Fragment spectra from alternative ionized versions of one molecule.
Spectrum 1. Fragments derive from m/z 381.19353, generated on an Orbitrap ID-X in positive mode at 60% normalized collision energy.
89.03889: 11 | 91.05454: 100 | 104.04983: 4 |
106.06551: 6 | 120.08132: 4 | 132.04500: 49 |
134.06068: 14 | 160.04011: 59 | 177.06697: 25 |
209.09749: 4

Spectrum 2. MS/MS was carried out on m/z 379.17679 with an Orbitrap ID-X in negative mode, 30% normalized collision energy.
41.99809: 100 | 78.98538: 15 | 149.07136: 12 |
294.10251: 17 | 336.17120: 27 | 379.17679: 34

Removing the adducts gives 380.1863 from 381.19353 as [M+H]+, 380.1841 from 379.17679 as [M-H]-.
- Formula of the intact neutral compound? C21H24N4O3
- Assign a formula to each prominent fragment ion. from the [M+H]+ precursor, 177.06697 C9H9N2O2+, 160.04011 C9H6NO2+, 134.06068 C8H8NO+, 132.04500 C8H6NO+, 91.05454 C7H7+
- Annotated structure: N(CC1CC(=O)N(Cc2ccccc2)C1)C(=O)c1ccc(CNC(N)=O)cc1
